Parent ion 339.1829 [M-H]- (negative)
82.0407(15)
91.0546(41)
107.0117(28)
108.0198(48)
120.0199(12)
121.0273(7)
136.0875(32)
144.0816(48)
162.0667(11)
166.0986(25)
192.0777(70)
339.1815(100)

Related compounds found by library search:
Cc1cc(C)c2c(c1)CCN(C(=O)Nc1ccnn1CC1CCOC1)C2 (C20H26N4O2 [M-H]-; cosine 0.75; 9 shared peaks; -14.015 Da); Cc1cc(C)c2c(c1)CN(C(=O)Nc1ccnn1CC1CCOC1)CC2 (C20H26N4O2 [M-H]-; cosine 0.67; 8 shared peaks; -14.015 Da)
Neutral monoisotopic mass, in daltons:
340.1899
Assigned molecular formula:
C19H24N4O2
Structure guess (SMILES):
c1cccc2c1CCCN(C(=O)Nc1ccnn1CC1CCOC1)C2
MS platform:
Bruker timsTOF Pro 2
CE:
40 eV
CCS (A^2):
195.1
